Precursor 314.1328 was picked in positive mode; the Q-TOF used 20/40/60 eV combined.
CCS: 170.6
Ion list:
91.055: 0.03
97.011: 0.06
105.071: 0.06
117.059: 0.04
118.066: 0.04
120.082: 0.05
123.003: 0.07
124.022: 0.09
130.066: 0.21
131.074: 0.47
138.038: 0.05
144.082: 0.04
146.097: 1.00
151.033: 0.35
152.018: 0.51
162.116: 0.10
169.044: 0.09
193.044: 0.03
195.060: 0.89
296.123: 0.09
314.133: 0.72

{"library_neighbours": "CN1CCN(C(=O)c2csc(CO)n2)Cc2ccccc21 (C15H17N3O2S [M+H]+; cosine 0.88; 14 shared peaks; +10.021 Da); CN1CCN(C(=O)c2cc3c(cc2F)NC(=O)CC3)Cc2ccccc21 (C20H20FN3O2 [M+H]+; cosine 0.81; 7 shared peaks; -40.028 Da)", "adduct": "[M+H]+", "neutral_mass": "313.1249", "formula": "C17H19N3OS", "fragments": "195.060 C9H11N2OS+, 152.018 C7H6NOS+, 151.033 C7H7N2S+, 146.097 C10H12N+, 131.074 C9H9N+", "smiles": "CN1CCN(C(=O)c2csc(C3CC3)n2)Cc2ccccc21", "name": "4-(2-cyclopropyl-1,3-thiazole-4-carbonyl)-1-methyl-2,3,4,5-tetrahydro-1H-1,4-benzodiazepine"}
